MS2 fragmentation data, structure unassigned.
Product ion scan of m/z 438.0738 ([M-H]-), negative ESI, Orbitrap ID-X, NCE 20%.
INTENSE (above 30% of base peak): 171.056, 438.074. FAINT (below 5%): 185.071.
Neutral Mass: 439.0814
Precursor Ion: C19H15F3N3O4S-
Fragments: 185.071 C11H9N2O-, 171.056 C10H7N2O-
Formula: C19H16F3N3O4S
Rdbe: 12
Groups: sulfonamide; benzene ring; trifluoromethyl
Smiles: O=c1ccc(-c2ccccc2)nn1CCNS(=O)(=O)c1ccc(OC(F)(F)F)cc1
